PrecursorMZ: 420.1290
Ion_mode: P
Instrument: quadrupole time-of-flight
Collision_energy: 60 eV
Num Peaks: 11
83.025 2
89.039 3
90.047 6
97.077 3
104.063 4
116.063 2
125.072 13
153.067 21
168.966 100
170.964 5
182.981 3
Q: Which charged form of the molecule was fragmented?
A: [M+H]+
Q: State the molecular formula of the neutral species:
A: C20H26BrN3O2
Q: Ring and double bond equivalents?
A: 9
Q: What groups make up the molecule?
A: amide; benzene ring; aryl bromide
Q: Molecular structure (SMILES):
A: Cc1noc(CCCC(=O)NC2(Cc3ccc(Br)cc3)CCCCC2)n1
